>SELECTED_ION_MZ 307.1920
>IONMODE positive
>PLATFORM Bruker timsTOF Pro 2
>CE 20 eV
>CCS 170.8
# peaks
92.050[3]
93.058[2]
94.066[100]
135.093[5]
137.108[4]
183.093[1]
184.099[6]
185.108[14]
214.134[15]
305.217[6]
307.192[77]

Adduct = [M+H]+
Precursor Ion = C19H23N4+
Formula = C19H22N4
Smiles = CN(Cc1cccnc1)CC1CCN(c2ccc(C#N)cc2)C1
Name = 4-[3-({methyl[(pyridin-3-yl)methyl]amino}methyl)pyrrolidin-1-yl]benzonitrile
